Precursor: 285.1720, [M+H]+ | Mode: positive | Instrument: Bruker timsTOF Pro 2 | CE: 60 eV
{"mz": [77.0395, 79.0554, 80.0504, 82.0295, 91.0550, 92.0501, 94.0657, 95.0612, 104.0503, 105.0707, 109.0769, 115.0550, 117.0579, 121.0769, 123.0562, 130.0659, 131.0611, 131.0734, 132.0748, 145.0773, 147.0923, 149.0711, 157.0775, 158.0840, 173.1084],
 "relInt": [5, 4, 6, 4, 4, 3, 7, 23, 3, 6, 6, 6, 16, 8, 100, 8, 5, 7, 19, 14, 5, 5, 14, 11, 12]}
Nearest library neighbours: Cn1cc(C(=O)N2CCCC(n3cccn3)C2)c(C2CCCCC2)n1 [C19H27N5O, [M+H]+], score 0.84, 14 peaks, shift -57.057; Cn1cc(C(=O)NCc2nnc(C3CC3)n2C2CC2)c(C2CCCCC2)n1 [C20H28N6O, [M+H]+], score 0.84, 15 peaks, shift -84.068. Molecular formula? C16H20N4O. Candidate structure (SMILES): Cn1cc(C(=O)Nc2ccncc2)c(C2CCCCC2)n1. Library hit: 3-cyclohexyl-1-methyl-N-(pyridin-4-yl)-1H-pyrazole-4-carboxamide.
